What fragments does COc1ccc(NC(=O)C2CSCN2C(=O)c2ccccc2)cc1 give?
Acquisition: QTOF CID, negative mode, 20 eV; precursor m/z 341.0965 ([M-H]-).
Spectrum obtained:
strong (>30%): 208.044 [C10H10NO2S-] 341.097 [C18H17N2O3S-]
medium (5-30%): 137.007 146.061 [C9H8NO-] 160.041 [C9H6NO2-] 164.018 [C8H6NOS-] 193.021 [C9H7NO2S-] 226.087
weak (<5%): 295.109 [C17H15N2O3-] 326.073 [C17H14N2O3S-]
Collision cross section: 184.0
